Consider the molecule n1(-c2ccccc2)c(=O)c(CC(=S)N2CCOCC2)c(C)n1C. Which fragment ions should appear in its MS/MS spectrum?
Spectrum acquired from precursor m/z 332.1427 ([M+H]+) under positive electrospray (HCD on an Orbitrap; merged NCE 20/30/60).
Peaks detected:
# dominant, above 30% of base peak
245.0743 [C13H13N2OS+],332.1425 [C17H22N3O2S+]
# intermediate, 5-30%
56.0494 [C3H6N+],82.0650,153.0242 [C7H7NOS+],201.1024 [C12H13N2O+],211.0869,212.0946
